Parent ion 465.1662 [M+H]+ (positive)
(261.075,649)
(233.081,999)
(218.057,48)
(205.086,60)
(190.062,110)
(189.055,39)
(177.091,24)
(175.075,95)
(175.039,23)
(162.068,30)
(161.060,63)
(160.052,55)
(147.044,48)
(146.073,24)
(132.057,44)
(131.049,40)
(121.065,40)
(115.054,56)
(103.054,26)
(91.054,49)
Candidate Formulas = C21H20F4N6O2 (+1.2 ppm), C25H24N2O7 (+1.2 ppm), C26H25F5S (-1.7 ppm), C20H25ClN6O5 (+3.1 ppm); 150 CHNOPSFCl formulas within 5 ppm
Formula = C25H24N2O7
Fragments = 261.075 C14H13O5+; 233.081 C13H13O4+; 190.062 C11H10O3+
Class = Carboxylic acids and derivatives
Name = EiM07-20344
Smiles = C(Cc1c[nH]c2ccccc12)(NC(=O)Cc1c(C)c2c(OC)cc(OC)cc2oc1=O)C(=O)O
Instrument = Orbitrap ID-X, MSn scans merged into one pseudo-MS2
Collision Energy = stepped or merged NCE 15/20/40/60
